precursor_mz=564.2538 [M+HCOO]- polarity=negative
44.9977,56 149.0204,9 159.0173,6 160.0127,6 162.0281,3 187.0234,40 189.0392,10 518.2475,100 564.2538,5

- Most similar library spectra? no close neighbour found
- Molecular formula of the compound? C25H32F3N7O2
- What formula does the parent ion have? C26H33F3N7O4-
- What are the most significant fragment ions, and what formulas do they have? 518.2475 C25H31F3N7O2-; 189.0392 C6H4F3N4-; 187.0234 C6H2F3N4-; 162.0281 C5H3F3N3-; 160.0127 C5HF3N3-
- Assigned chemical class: Organoheterocyclic compounds > Piperidines > Phenylpiperidines
- Connectivity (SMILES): CC(=O)N1CCN(CCOc2ccc(C3CCN(C4=Nn5c(nnc5C(F)(F)F)CC4)CC3)cc2)CC1
- MS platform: Orbitrap ID-X
- Collision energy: merged NCE 15/20/60
